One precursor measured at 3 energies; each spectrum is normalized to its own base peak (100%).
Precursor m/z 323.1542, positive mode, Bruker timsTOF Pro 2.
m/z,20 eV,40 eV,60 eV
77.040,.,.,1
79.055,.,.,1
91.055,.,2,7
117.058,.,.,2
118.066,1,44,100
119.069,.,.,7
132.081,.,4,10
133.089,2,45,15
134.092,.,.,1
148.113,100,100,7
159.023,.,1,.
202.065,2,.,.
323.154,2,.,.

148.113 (C10H14N+) dominates at low energy and 118.066 (C8H8N+) at high energy.
Q: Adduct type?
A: [M+H]+
Q: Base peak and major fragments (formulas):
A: 148.113 C10H14N+; 133.089 C9H11N+; 132.081 C9H10N+; 118.066 C8H8N+
Q: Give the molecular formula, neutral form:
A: C15H22N4O2S
Q: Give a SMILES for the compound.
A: Cc1nc(S(=O)(=O)NC(C)c2ccccc2N(C)C)cn1C
